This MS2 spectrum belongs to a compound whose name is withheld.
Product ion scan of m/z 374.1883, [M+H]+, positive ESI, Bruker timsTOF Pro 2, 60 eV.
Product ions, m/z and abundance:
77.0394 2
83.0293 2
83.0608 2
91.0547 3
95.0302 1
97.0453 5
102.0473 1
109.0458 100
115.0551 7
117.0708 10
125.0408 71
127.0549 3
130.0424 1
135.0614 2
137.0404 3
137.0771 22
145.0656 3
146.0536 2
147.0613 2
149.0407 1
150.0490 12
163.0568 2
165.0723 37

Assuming [M+H]+, subtracting the adduct gives 374.1883 - 1.0073 = 373.1810 Da for the neutral.
Filtering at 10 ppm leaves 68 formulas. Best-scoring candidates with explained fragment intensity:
C17H25F2N3O4 -0.8 ppm, 100%
C20H24FN3O3 +2.3 ppm, 100%
C18H26F3N3S +2.9 ppm, 100%
Candidates C20H24FN3O3 and C17H25F2N3O4 explain the spectrum equally; C20H24FN3O3 is correct (+2.3 ppm, RDBE 10).
Interpreting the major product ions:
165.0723 C10H10FO+, loss of C10H15N3O2
137.0771 C9H10F+, loss of C11H15N3O3
125.0408 C7H6FO+, loss of C13H19N3O2
109.0458 C7H6F+, loss of C13H19N3O3; fluorobenzyl
97.0453 C6H6F+, loss of C14H19N3O3
The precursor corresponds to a C20H24FN3O3 species with structure O=C(CCc1nc(C2CCCC2)no1)NC1CCCOc2cc(F)ccc21.
